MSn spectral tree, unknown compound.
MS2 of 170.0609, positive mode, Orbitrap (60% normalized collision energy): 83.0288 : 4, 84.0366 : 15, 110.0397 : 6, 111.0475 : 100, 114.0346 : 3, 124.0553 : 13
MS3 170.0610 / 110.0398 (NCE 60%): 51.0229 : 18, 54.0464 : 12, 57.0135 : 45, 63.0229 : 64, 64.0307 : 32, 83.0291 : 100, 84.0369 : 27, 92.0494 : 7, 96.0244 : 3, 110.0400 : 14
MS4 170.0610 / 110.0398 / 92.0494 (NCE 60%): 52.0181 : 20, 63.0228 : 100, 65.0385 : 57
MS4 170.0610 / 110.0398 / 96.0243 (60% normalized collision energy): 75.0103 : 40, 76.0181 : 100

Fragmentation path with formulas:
C8H9FNO2+, minus C2H4O2 gives C6H5FN+, minus CH2 gives C5H3FN+
- What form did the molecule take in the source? [M+H]+
- Elemental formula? C8H8FNO2
- What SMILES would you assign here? O=C(O)CCc1cncc(F)c1
